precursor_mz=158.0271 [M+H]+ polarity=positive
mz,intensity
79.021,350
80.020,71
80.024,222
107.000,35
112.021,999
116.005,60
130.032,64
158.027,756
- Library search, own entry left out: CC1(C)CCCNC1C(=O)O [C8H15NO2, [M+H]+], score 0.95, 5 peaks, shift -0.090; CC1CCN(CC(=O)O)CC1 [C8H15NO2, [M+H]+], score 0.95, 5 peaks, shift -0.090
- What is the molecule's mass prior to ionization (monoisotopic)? 157.0197
- Composition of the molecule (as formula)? C6H7NO2S
- Assign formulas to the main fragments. 130.032 C5H8NOS+, 112.021 C5H6NS+
- Putative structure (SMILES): c1(C)nc(CC(=O)O)cs1
- Instrument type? Orbitrap ID-X
- CE: 15% (normalized)
